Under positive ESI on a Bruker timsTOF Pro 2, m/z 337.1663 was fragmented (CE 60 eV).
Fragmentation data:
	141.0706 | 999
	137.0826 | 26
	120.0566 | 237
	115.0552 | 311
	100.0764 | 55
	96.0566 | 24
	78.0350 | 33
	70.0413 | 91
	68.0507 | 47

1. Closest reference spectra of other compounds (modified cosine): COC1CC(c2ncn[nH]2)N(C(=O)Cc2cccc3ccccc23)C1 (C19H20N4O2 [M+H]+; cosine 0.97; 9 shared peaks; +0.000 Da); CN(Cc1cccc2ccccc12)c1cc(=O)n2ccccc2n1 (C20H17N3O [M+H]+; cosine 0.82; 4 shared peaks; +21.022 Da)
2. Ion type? [M+H]+
3. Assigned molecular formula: C19H20N4O2
4. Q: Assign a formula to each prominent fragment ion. 141.0706 C11H9+; 120.0566 C6H6N3+; 100.0764 C5H10NO+; 70.0413 C2H4N3+; 68.0507 C4H6N+
5. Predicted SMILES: COC1CC(c2ncn[nH]2)N(C(=O)Cc2ccc3ccccc3c2)C1
